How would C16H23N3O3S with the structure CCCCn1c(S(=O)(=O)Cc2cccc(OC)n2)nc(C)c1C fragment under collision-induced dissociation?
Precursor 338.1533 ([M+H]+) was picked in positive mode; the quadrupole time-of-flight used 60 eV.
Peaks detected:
{"Mz": [143.0279, 122.0604, 115.0332, 111.0557, 110.0842, 109.0764, 108.0443, 107.0369, 97.0763, 95.0615, 94.0655, 93.0573, 92.0499, 79.0549, 79.0424, 77.0394],
 "int": [92, 84, 15, 71, 28, 20, 17, 78, 15, 33, 60, 24, 45, 29, 100, 98]}
